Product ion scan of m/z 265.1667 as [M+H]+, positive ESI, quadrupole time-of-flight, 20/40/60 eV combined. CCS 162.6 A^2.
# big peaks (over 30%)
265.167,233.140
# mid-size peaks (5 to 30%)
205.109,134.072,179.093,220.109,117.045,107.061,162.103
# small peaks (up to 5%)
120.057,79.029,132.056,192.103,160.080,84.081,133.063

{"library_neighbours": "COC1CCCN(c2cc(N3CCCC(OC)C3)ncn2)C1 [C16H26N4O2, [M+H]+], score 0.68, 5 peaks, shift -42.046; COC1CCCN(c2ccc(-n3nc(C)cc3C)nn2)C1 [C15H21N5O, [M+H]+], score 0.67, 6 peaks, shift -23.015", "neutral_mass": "264.1586", "candidate_formulas": "C10H21FN4O3 (-1.3 ppm), C13H20N4O2 (+3.0 ppm), C13H28OS2 (+4.8 ppm); 8 CHNOPSFCl formulas within 10 ppm", "formula": "C13H20N4O2", "precursor_ion": "C13H21N4O2+", "diagnostic_ions": "84.081 = tetrahydropyridinium (piperidine type)", "rdbe": "6", "name": "N-ethyl-6-(3-methoxypiperidin-1-yl)pyridazine-3-carboxamide", "smiles": "CCNC(=O)c1ccc(N2CCCC(OC)C2)nn1"}
